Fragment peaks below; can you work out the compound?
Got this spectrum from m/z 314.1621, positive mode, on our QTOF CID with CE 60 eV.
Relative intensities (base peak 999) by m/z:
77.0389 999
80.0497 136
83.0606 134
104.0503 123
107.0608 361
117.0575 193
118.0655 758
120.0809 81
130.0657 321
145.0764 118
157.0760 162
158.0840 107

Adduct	[M+H]+
Formula	C16H19N5O2
Groups	methoxy; aniline nitrogen; benzene ring; pyrazole
Smiles	COCc1noc(C(C)Nc2cnn(-c3ccccc3)c2C)n1
Name	N-{1-[3-(methoxymethyl)-1,2,4-oxadiazol-5-yl]ethyl}-5-methyl-1-phenyl-1H-pyrazol-4-amine
